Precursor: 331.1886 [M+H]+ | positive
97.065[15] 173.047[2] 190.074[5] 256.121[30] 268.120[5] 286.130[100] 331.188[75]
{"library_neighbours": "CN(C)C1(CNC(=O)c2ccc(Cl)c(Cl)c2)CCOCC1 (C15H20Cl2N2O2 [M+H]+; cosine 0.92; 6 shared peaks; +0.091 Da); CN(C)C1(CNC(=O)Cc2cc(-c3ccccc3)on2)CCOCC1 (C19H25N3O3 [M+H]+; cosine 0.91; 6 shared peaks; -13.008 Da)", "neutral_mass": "330.1804", "formula": "C16H22N6O2", "neutral_losses": "C2H7N (dimethylamine or ethylamine) to 286.130", "smiles": "CN(C)C1(CNC(=O)c2ccnc(-n3cncn3)c2)CCOCC1", "instrument": "Bruker timsTOF Pro 2", "collision_energy": "20 eV", "ccs": "184.6"}
